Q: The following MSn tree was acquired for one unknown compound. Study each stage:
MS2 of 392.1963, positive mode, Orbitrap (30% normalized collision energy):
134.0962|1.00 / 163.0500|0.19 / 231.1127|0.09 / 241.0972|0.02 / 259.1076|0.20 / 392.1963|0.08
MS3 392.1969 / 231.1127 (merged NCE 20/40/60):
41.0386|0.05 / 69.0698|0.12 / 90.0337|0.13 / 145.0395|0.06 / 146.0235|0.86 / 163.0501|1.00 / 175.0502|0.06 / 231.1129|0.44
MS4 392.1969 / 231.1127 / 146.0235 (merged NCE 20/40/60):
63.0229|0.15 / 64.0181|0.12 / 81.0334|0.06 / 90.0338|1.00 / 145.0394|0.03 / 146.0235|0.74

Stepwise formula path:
C23H26N3O3+, minus C10H11NO gives C13H15N2O2+, minus C5H11N gives C8H4NO2+
Adduct	[M+H]+
Formula	C23H25N3O3
Smiles	O=C(CCCCCn1c(=O)[nH]c2ccccc2c1=O)N1CCc2ccccc2C1
